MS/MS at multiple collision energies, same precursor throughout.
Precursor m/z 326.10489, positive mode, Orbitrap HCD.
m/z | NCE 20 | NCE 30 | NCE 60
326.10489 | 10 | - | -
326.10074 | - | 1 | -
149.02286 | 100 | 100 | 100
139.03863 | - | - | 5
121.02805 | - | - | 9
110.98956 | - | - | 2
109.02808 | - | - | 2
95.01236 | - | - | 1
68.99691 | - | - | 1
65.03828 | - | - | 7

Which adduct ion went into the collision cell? [M+H]+. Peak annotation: 149.02286 C8H5O3+. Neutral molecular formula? C15H19NO5S. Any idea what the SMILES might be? O=S(=O)(CC(C)C)C1CN(C(=O)c2ccc3c(c2)OCO3)C1.
